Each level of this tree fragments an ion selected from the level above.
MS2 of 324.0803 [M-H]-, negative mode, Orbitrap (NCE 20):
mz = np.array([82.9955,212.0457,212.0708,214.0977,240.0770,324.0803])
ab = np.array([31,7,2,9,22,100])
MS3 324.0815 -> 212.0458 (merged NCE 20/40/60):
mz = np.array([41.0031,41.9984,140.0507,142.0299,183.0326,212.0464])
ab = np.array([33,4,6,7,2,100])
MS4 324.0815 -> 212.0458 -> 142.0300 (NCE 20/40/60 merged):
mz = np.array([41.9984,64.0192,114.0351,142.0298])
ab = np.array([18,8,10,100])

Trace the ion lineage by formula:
C17H14N3O2S- -(C6H8S)-> C11H6N3O2-
Question: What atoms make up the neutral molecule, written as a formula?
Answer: C17H15N3O2S
Question: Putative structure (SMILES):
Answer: CCOc1ccc(-c2cccc(NC(=O)c3cccs3)c2)nn1
